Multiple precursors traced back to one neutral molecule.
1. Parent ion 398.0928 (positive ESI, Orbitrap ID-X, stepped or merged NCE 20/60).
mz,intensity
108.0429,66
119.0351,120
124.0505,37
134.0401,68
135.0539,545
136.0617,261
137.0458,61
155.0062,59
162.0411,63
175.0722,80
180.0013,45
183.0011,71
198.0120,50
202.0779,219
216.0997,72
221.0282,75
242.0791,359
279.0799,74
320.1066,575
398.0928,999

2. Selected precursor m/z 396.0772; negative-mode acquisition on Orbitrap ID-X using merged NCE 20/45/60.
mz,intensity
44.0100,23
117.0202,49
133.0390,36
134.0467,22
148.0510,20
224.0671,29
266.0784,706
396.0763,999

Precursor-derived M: 397.0855 from 398.0928 as [M+H]+; 397.0845 from 396.0772 as [M-H]-.
{"formula": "C18H13ClFN7O", "fragments": "from the [M+H]+ precursor, 320.1066 C16H11FN7+, 242.0791 C10H8N7O+, 221.0282 C11H7ClFN2+, 202.0779 C11H9FN3+, 119.0351 C5H3N4+", "smiles": "Cc1nn(-c2ncnc3nc[nH]c23)c2c1C(c1ccc(F)cc1Cl)CC(=O)N2", "name": "TM-N1324"}
